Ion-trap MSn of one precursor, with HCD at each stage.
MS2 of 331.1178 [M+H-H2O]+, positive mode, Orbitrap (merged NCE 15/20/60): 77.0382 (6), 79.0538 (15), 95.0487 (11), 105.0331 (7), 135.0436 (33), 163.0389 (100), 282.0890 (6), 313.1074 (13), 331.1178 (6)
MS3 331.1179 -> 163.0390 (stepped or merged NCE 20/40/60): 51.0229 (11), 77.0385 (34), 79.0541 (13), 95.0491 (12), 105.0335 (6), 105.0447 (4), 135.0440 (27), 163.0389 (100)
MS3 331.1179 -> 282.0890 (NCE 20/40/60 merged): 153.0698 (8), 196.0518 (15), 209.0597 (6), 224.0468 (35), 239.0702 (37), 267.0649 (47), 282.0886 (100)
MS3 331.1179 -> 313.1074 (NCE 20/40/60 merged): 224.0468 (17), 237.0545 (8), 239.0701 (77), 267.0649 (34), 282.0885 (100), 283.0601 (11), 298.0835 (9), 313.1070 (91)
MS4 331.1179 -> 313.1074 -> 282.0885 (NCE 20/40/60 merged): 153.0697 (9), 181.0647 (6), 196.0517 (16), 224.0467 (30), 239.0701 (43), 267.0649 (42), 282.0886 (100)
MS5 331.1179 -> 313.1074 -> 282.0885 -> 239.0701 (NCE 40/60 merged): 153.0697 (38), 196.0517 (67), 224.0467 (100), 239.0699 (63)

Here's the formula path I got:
C18H19O6+ -(C9H12O3)-> C9H7O3+
C18H19O6+ -(CH5O2)-> C17H14O4+
C18H19O6+ -(H2O)-> C18H17O5+ -(CH3O)-> C17H14O4+ -(C2H3O)-> C15H11O3+
- What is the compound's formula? C18H20O7
- Putative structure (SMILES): COc1cc(C(O)c2cc3c(cc2CO)OCO3)cc(OC)c1OC
- What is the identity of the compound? [6-(hydroxymethyl)-1,3-benzodioxol-5-yl](3,4,5-trimethoxyphenyl)methanol
